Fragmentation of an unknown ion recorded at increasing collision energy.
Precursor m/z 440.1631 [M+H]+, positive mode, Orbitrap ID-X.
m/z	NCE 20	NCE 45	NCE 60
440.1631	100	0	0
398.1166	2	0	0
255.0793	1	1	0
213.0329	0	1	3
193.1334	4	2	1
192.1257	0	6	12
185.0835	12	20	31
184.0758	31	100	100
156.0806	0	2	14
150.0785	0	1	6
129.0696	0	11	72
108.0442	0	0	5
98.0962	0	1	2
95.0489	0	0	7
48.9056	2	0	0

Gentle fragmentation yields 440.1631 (C23H26N3O4S+) as the main ion, while stronger fragmentation makes 184.0758 (C12H10NO+) the main ion.
FORMULA: C23H25N3O4S
SMILES: CC(C)N1CCCn2cc(S(=O)(=O)Nc3ccc(Oc4ccccc4)cc3)cc2C1=O
NAME: 1-OXO-N-(4-PHENOXYPHENYL)-2-(PROPAN-2-YL)-1H,2H,3H,4H,5H-PYRROLO[1,2-A][1,4]DIAZEPINE-8-SULFONAMIDE
